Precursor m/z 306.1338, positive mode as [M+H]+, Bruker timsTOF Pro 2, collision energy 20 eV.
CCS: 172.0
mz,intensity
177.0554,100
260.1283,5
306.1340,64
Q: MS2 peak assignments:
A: 260.1283 C15H18NO3+, 177.0554 C10H9O3+
Q: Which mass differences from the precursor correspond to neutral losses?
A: CH2O2 (formic acid (or H2O + CO)) to 260.1283
Q: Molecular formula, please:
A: C16H19NO5
Q: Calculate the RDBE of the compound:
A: 8
Q: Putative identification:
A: 1-(3,4-dihydro-2H-1,5-benzodioxepine-7-carbonyl)-3-methylpyrrolidine-3-carboxylic acid
Q: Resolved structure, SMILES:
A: CC1(C(=O)O)CCN(C(=O)c2ccc3c(c2)OCCCO3)C1
